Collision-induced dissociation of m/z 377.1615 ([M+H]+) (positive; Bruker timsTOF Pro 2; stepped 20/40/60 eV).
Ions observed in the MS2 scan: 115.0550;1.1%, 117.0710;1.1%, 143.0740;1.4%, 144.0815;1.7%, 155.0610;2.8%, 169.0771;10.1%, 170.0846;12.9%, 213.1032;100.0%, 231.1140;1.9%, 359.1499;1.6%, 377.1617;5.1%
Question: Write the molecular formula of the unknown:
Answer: C21H20N4O3
Question: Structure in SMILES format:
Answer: Cc1cc(C)cc(-n2nc(C(=O)Nc3ccc4c(c3)OCC(=O)N4)cc2C)c1
